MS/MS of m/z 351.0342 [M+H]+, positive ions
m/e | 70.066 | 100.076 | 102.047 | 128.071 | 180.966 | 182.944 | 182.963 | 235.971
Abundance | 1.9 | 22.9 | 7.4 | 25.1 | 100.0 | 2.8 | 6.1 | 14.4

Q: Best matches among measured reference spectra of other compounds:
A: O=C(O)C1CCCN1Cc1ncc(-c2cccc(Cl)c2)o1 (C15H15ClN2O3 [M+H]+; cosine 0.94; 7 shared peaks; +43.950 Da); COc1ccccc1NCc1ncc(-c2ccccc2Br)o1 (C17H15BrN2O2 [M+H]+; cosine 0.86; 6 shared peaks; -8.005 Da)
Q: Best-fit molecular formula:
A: C15H15BrN2O3
Q: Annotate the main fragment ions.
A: 235.971 C10H7BrNO+, 128.071 C6H10NO2+, 100.076 C5H10NO+
Q: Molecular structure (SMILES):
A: O=C(O)C1CCCN1Cc1ncc(-c2ccccc2Br)o1
Q: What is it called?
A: (2R)-1-{[5-(2-bromophenyl)-1,3-oxazol-2-yl]methyl}pyrrolidine-2-carboxylic acid
Q: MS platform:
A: Bruker timsTOF Pro 2
Q: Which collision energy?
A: 40 eV
Q: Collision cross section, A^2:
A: 171.6
